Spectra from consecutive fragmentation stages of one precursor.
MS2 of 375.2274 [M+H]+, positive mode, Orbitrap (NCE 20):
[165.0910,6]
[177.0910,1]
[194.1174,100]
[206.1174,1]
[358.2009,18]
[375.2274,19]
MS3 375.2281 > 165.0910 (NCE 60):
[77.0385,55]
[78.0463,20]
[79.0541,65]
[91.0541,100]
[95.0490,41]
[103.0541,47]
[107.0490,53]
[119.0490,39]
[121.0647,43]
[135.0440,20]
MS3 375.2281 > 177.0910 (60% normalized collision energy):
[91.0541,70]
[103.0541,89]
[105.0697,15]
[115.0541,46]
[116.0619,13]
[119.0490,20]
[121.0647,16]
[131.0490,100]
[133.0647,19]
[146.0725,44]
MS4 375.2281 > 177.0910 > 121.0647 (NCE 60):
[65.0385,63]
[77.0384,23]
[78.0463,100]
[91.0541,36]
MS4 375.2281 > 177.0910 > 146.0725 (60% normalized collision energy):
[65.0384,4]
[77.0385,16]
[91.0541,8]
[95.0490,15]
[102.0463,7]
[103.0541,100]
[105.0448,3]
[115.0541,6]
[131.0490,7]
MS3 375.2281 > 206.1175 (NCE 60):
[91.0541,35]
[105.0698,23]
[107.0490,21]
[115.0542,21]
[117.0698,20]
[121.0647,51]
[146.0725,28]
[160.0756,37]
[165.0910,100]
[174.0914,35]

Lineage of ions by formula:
C21H31N2O4+ -(C11H18N2O2)-> C10H13O2+
C21H31N2O4+ -(C10H18N2O2)-> C11H13O2+ -(C3H4O)-> C8H9O+
C21H31N2O4+ -(C10H18N2O2)-> C11H13O2+ -(CH3O)-> C10H10O+
Question: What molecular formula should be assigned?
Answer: C21H30N2O4
Question: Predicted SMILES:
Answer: C(CN)c1cc(OC)c(OC)cc1Cc1cc(OC)c(OC)cc1CCN
